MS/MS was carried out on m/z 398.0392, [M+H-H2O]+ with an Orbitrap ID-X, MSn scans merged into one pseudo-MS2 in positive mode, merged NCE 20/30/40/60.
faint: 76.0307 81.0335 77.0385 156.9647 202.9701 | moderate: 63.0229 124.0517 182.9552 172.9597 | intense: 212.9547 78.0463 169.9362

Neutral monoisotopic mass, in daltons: 415.0419
Which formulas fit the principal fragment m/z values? 212.9547 C8H6BrO2+, 172.9597 C6H6BrO+, 169.9362 C6H3BrO+, 78.0463 C6H6+, 77.0385 C6H5+, 76.0307 C6H4+
MolecularFormula: C20H18BrNO4
Compound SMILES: COc1ccc(Br)c(C(=O)NCC(O)c2ccc(-c3ccco3)cc2)c1
